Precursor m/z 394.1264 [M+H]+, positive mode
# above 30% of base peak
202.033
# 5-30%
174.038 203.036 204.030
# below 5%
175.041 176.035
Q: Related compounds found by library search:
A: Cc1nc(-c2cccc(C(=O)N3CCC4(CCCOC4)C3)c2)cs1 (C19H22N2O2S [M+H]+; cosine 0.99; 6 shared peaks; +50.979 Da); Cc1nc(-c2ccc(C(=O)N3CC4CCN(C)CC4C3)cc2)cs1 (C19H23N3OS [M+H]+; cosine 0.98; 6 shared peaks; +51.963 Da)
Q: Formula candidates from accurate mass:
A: C16H24ClNO8 (+0.2 ppm), C18H23N3O3S2 (+2.6 ppm), C13H29FNO5PS2 (-4.5 ppm), C21H16F5NO (+10.0 ppm); 140 CHNOPSFCl formulas within 10 ppm
Q: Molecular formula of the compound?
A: C18H23N3O3S2
Q: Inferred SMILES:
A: Cc1nc(-c2cccc(C(=O)N3CCC(CNS(C)(=O)=O)CC3)c2)cs1
Q: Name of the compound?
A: N-({1-[3-(2-methyl-1,3-thiazol-4-yl)benzoyl]piperidin-4-yl}methyl)methanesulfonamide
Q: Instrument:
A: Bruker timsTOF Pro 2
Q: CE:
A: 40 eV
Q: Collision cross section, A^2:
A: 185.8
